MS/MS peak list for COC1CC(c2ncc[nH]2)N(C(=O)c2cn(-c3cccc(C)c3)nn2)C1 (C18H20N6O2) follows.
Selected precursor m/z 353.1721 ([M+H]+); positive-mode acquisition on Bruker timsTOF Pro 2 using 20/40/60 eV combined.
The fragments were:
119.061   100 <C7H7N2+> / 353.173   98 <C18H21N6O2+> / 226.098   40 <C13H12N3O+> / 158.060   34 / 130.065   30 / 325.167   29 / 91.055   19 <C7H7+> / 69.045   18 <C3H5N2+> / 168.114   16 <C8H14N3O+> / 160.077   15 /
118.065   14 / 197.108   14 / 95.061   14 <C5H7N2+> / 144.081   13 / 109.040   13 / 229.134   10 / 103.055   10 / 225.102   9 / 100.076   8 <C5H10NO+> / 259.120   8 <C13H15N4O2+>
CCS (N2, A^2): 191.9
